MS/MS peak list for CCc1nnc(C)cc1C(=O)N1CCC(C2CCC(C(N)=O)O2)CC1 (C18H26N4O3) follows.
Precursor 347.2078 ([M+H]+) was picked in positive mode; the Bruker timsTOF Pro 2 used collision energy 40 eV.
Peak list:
77.0398 : 7% "C6H5+"
93.0709 : 7% "C7H9+"
123.0928 : 32% "C7H11N2+"
149.0716 : 31% "C8H9N2O+"
151.0875 : 100% "C8H11N2O+"
167.0838 : 6%
178.0983 : 6% "C9H12N3O+"
197.1292 : 19% "C10H17N2O2+"
302.1876 : 16% "C17H24N3O2+"
347.2087 : 52% "C18H27N4O3+"
CCS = 181.6
